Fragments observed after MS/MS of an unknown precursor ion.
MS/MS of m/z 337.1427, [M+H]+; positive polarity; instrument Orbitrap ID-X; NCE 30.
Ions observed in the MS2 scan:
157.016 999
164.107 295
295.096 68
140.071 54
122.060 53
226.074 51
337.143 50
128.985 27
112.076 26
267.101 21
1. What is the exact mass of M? 336.1353
2. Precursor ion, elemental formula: C16H22ClN4O2+
3. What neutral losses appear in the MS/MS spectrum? C3H6 (propene) to 295.096
4. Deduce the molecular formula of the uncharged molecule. C16H21ClN4O2
5. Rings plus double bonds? 8
6. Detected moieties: amide, pyrrolidine, pyrazole, aryl chloride
7. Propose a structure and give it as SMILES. CCn1ncc(Cl)c1C(=O)N1CCCC1c1cc(C(C)C)no1
8. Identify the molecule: 5-[1-(4-CHLORO-1-ETHYL-1H-PYRAZOLE-5-CARBONYL)PYRROLIDIN-2-YL]-3-(PROPAN-2-YL)-1,2-OXAZOLE
